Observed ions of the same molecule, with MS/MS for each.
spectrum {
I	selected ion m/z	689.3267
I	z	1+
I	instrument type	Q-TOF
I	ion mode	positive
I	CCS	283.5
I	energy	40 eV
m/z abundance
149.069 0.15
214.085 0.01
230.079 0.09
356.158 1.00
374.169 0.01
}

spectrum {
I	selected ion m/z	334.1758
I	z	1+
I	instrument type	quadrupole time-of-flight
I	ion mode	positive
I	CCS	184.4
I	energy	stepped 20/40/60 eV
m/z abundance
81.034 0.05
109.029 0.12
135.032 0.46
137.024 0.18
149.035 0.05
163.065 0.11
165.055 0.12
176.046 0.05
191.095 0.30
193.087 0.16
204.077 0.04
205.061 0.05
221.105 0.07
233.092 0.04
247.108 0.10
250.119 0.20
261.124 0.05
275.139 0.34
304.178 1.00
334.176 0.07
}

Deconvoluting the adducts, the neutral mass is 333.1687 from 689.3267 as [2M+Na]+; 333.1685 from 334.1758 as [M+H]+.
FORMULA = C17H23N3O4
FRAGMENTS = from the [2M+Na]+ precursor, 356.158 C17H23N3NaO4+
SMILES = CCOc1ccc(-c2nonc2NC(=O)CC(C)C)cc1OCC
